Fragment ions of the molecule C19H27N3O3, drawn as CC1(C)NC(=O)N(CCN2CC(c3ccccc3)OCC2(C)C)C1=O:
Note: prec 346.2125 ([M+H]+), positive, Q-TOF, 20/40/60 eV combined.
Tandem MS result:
84.0446	6
86.0604	4
104.0623	9
112.0763	15
119.0729	3
120.0803	2
127.0872	74
155.0820	42
274.1554	31
346.2132	100
